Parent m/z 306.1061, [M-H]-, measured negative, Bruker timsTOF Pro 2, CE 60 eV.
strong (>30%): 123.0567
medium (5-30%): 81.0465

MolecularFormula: C15H15F2N3O2. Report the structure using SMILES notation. Cc1ncn(CCC(=O)Nc2cc(F)cc(F)c2)c(=O)c1C.
